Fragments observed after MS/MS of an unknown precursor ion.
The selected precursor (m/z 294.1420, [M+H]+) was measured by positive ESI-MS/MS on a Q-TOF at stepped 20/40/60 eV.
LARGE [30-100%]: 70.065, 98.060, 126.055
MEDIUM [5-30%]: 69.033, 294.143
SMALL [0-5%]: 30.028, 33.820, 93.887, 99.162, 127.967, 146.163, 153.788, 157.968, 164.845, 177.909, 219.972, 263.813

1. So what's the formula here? C12H18F3N3O2
2. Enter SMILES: NC1CCC(C(F)(F)F)N(C(=O)CN2CCCC2=O)C1
